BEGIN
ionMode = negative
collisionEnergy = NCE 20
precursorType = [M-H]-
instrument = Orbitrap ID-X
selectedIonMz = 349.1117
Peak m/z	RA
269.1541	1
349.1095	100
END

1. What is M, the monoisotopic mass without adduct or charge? 350.1188
2. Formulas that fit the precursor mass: C12H21F3O8 (+0.4 ppm), C18H22O5S (+0.5 ppm), C20H19N2O2P (+1.6 ppm); 49 CHNOPSFCl formulas within 5 ppm
3. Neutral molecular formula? C18H22O5S
4. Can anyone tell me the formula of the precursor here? C18H21O5S-
5. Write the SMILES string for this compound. C1CC(=O)C2(C)CCC3c4ccc(OS(=O)(=O)O)cc4CCC3C12
6. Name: Estrone sulfate
7. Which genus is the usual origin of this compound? Homo
